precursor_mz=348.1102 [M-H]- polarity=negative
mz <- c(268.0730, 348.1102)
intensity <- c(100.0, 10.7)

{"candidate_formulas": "C18H15N5O3 (0.0 ppm), C14H24Cl2F3NO (-3.5 ppm), C12H26Cl2FN3OS (+4.9 ppm), C11H20N5O6P (+6.7 ppm); 76 CHNOPSFCl formulas within 10 ppm", "formula": "C18H15N5O3", "fragments": "268.0730 C14H10N3O3-", "smiles": "c1(-c2ccco2)cc(C(=O)NCc2ncc[nH]2)c2c(C3CC3)noc2n1", "instrument": "Bruker timsTOF Pro 2", "collision_energy": "20 eV", "ccs": "182.3"}
